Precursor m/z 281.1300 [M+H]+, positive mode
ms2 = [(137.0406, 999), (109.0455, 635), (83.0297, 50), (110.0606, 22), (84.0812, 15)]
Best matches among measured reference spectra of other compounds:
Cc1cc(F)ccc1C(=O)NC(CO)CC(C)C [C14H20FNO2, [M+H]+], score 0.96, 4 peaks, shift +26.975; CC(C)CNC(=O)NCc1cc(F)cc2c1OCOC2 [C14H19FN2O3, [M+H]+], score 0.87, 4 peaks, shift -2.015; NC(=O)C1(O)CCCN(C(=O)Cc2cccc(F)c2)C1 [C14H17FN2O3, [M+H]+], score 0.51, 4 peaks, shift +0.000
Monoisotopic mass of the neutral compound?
280.1223
What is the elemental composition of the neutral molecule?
C14H17FN2O3
Identify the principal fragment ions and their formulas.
137.0406 C8H6FO+; 109.0455 C7H6F+
Which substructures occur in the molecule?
amide; alcohol; benzene ring; piperidine; aryl fluoride
SMILES:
Cc1cc(F)cc(C(=O)N2CCCC(O)(C(N)=O)C2)c1
Instrument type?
Bruker timsTOF Pro 2
Energy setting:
40 eV
Collision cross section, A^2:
162.0
